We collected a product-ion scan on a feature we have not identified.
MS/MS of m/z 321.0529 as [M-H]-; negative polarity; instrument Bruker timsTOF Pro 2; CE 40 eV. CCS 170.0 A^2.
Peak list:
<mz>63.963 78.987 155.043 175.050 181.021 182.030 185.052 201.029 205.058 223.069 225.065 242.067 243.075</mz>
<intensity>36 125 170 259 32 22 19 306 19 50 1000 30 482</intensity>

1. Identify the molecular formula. C12H13F3N2O3S
2. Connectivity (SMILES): c1(C(F)(F)F)ccc(NS(C)(=O)=O)c(NC(=O)C2CC2)c1
